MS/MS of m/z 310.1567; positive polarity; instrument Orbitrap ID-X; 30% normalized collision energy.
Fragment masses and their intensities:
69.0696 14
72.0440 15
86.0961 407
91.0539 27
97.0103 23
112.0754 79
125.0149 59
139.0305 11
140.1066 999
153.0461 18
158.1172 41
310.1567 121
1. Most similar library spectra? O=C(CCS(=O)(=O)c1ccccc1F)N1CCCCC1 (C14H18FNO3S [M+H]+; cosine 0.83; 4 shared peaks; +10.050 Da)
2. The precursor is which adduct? [M+H]+
3. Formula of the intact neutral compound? C17H24ClNO2
4. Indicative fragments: 125.0149 = chlorobenzyl; 91.0539 = benzyl/tropylium
5. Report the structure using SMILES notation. O=C(CCOCCCc1ccc(Cl)cc1)N1CCCCC1
